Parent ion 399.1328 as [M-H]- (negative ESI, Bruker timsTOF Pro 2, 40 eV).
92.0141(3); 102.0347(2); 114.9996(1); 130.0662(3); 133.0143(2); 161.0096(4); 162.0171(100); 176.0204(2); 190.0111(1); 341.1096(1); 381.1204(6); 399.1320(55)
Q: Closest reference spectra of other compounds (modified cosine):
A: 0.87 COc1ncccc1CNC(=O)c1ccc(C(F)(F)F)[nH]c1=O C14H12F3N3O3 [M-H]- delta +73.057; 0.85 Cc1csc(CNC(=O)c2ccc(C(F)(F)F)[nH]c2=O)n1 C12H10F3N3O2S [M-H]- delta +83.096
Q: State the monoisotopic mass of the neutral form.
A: 400.1399
Q: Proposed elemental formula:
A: C22H19F3N2O2
Q: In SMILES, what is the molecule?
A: C(F)(F)(F)c1ccc(C(=O)NC(c2ccccc2)c2ccc(C)c(C)c2)c(=O)[nH]1
